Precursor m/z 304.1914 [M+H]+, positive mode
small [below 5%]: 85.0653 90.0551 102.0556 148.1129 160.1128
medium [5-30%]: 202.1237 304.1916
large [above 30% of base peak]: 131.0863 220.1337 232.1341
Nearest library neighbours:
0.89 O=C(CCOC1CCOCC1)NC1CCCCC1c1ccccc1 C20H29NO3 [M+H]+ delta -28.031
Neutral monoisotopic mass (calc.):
303.1834
What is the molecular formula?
C18H25NO3
What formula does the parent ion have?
C18H26NO3+
Functional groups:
amide, benzene ring
Which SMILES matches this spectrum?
C1C(NC(=O)CCOC2CCOCC2)CC1c1ccccc1
What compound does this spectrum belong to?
3-(oxan-4-yloxy)-N-(3-phenylcyclobutyl)propanamide
Instrument:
Bruker timsTOF Pro 2
Which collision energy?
20 eV
CCS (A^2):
184.7
